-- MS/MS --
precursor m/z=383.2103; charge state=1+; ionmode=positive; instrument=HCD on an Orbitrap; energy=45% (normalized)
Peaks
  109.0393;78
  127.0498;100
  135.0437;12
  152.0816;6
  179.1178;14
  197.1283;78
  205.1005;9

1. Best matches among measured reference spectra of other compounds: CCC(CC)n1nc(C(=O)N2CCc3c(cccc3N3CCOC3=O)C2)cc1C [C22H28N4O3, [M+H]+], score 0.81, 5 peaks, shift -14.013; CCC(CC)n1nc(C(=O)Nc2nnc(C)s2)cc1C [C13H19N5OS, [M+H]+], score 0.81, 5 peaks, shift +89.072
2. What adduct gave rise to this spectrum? [M+H]+
3. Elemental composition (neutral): C18H30N4O3S
4. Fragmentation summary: 205.1005 C8H17N2O2S+, 179.1178 C10H15N2O+, 109.0393 C5H5N2O+
5. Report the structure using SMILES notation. CCC(CC)n1nc(C(=O)N2CCN(C3CCS(=O)(=O)C3)CC2)cc1C
